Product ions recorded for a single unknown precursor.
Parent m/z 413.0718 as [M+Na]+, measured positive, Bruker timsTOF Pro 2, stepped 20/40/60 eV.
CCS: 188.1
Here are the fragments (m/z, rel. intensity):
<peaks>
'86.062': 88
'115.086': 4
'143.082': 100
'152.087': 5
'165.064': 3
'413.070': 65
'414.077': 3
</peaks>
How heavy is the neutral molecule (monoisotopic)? 390.0819
What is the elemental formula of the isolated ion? C14H14ClF3N6NaO2+
What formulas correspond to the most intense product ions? 165.064 C6H10N2NaO2+; 143.082 C6H11N2O2+; 115.086 C5H11N2O+; 86.062 C4H8NO+
Calculated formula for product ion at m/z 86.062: C4H8NO+
For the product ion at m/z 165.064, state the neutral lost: C8H4ClF3N4
Determine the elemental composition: C14H14ClF3N6O2
RDB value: 9
Detected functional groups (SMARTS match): amide, alcohol, tertiary amine, benzene ring, pyrrolidine, trifluoromethyl, aryl chloride
Tentative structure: NC(=O)C1CC(O)CN1Cc1nnnn1-c1ccc(Cl)cc1C(F)(F)F
